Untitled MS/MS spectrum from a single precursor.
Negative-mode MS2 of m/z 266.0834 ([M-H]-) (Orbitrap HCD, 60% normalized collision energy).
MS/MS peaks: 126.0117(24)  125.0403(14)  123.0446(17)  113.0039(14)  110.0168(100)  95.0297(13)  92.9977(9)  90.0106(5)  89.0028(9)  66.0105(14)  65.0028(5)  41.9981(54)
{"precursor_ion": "C13H13FNO4-", "fragments": "125.0403 C7H6FO-; 110.0168 C6H3FO-; 95.0297 C6H4F-; 90.0106 C6H2O-; 89.0028 C6HO-; 66.0105 C4H2O-; 65.0028 C4HO-; 41.9981 CNO-", "formula": "C13H14FNO4", "smiles": "COc1cc(C(=O)N2CCC(C(=O)O)C2)ccc1F"}
